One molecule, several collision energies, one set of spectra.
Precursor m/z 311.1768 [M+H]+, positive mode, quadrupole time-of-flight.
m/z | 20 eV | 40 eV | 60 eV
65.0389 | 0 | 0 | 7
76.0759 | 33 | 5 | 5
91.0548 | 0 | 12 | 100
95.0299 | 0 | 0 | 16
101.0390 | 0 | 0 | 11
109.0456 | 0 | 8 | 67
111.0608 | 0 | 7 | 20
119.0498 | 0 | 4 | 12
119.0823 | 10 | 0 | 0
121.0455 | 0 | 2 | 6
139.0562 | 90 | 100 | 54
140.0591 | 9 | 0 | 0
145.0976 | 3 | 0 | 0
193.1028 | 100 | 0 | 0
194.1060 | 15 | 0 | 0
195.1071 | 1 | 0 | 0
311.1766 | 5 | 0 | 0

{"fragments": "193.1028 C12H14FO+; 139.0562 C8H8FO+; 111.0608 C7H8F+; 109.0456 C7H6F+; 101.0390 C8H5+; 95.0299 C6H4F+; 76.0759 C3H10NO+", "formula": "C16H23FN2O3", "smiles": "CC(CO)NC(=O)NC(C)c1ccc(OCC2CC2)c(F)c1"}
